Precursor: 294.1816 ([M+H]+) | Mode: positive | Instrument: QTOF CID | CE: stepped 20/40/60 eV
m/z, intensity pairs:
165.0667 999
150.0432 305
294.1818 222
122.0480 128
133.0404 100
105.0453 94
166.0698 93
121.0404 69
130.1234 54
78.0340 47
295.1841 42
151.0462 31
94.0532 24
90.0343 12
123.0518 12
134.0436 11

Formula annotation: C15H23N3O3
Tentative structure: COc1ccc(NC(=O)N2CC(C)OC(C)(C)C2)c(C)n1
